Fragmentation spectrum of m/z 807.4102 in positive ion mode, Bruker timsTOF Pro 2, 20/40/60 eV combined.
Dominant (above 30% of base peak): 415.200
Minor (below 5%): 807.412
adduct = [2M+Na]+
formula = C24H28N2O3
rdbe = 12
